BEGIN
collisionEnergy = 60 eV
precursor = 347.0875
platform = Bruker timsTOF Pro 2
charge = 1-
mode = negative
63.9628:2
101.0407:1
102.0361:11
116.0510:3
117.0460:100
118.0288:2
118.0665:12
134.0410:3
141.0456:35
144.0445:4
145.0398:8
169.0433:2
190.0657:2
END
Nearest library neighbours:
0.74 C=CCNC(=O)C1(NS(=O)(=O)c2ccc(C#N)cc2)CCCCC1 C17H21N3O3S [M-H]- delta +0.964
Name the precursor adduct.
[M-H]-
Neutral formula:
C17H17FN2O3S
Main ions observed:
118.0665 C8H8N-, 116.0510 C8H6N-
Assigned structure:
N#Cc1ccc(F)c(CS(=O)(=O)NC(CO)Cc2ccccc2)c1
